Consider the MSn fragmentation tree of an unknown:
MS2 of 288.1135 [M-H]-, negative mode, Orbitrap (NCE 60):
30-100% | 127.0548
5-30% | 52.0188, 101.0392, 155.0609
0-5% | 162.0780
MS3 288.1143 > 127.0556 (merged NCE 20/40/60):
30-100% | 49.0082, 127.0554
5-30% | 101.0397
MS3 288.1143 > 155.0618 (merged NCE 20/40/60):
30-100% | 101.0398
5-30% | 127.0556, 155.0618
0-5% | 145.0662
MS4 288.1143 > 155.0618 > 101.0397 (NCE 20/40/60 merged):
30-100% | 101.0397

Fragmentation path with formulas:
C18H14N3O- -(C8H7NO)-> C10H7N2- -(C2H2N2)-> C8H5-
Neutral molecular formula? C18H15N3O. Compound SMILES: O=C(NCc1ccccc1)c1cnnc(-c2ccccc2)c1.
